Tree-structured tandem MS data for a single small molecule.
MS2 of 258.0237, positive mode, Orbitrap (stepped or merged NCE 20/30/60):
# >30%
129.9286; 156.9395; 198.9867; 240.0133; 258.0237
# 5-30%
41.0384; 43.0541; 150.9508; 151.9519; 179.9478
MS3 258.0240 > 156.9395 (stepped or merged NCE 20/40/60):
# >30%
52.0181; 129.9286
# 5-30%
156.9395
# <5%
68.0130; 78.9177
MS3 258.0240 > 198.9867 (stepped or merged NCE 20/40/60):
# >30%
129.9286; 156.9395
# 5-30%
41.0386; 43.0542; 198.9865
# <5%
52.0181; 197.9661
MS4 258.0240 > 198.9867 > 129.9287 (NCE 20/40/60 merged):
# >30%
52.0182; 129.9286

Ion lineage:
C9H13BrN3O+ -(C5H11NO)-> C4H2BrN2+
C9H13BrN3O+ -(C2H5NO)-> C7H8BrN2+
adduct: [M+H]+
formula: C9H12BrN3O
smiles: CNC(=O)c1nc(C(C)C)ncc1Br
